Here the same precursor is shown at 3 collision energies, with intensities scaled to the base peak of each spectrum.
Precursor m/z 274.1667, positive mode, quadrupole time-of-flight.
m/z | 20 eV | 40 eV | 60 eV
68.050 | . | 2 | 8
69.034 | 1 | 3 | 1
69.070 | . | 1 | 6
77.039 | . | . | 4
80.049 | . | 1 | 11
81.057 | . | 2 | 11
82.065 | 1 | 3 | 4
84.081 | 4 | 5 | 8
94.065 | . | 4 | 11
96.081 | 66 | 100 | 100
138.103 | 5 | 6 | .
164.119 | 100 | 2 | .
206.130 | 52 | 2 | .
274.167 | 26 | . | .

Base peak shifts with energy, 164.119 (C9H14N3+) first, then 96.081 (C6H10N+) at the top of the ramp.
What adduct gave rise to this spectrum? [M+H]+. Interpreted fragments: 206.130 C11H16N3O+, 164.119 C9H14N3+, 96.081 C6H10N+, 94.065 C6H8N+, 81.057 C5H7N+, 80.049 C5H6N+. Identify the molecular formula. C14H19N5O. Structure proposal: c1cnn(CC2CCCN2Cc2noc(C3CC3)n2)c1.
